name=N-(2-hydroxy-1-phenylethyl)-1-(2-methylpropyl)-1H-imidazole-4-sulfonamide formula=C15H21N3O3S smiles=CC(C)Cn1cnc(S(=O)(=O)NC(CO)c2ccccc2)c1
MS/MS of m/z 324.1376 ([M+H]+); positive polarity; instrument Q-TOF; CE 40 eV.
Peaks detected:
strong (>30%): 103.055 [C8H7+] 187.054
medium (5-30%): 77.039 [C6H5+] 79.055 [C6H7+] 84.081 121.065 [C8H9O+] 123.092 [C7H11N2+] 130.991 [C3H3N2O2S+] 148.018 189.050 204.080 [C7H14N3O2S+]
weak (<5%): 91.055 [C7H7+] 93.070 [C7H9+] 205.064
Collision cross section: 178.6
